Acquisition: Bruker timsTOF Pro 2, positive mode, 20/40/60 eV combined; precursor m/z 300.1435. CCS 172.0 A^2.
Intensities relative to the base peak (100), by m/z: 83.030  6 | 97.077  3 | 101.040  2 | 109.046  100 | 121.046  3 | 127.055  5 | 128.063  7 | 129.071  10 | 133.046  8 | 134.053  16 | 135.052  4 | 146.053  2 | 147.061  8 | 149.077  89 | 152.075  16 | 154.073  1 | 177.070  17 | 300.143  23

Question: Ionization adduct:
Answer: [M+H]+
Question: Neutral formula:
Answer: C15H22FNO2S
Question: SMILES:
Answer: CCS(=O)(=O)CC(C)NC1CC(c2ccc(F)cc2)C1
